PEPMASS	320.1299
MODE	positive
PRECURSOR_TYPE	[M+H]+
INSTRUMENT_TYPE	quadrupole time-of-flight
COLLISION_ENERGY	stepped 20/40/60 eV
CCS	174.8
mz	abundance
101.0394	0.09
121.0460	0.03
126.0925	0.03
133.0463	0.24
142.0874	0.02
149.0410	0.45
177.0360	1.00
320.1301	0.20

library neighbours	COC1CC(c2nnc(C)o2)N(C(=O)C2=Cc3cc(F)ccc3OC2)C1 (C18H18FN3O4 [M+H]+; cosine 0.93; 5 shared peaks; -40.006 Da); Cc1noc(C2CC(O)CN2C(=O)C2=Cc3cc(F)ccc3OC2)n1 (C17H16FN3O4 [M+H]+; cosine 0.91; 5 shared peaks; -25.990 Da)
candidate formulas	C17H18FNO4 (+2.0 ppm), C12H22ClN5OS (-2.3 ppm), C12H21N3O5S (+7.6 ppm), C10H23F2N3O2S2 (+8.3 ppm); 45 CHNOPSFCl formulas within 10 ppm
formula	C17H18FNO4
fragments	177.0360 C10H6FO2+; 149.0410 C9H6FO+; 133.0463 C9H6F+
smiles	CC1CN(C(=O)C2=Cc3cc(F)ccc3OC2)CCC1C(=O)O
